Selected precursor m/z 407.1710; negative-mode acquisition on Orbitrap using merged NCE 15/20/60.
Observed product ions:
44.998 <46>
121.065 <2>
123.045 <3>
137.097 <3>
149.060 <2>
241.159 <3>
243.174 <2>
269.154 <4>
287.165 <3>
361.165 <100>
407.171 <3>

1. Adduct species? [M+HCOO]-
2. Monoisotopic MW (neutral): 362.1729
3. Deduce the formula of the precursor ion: C21H27O8-
4. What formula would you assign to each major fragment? 361.165 C20H25O6-; 269.154 C18H21O2-; 241.159 C17H21O-; 123.045 C7H7O2-; 44.998 CHO2-
5. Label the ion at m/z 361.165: C20H25O6-
6. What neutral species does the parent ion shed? CH2O2 (formic acid from the adduct) to 361.165
7. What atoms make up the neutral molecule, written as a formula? C20H26O6
8. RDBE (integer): 8
9. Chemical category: Lipids and lipid-like molecules / Prenol lipids
10. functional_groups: lactone; ketone; alcohol
11. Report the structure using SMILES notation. C=C1C(=O)C23C(=O)OC4CCC(C)(C)C5C(O)OCC45C2CCC1C3O
12. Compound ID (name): Enmein, 13-deoxy-19-hydroxy-, (19R)-
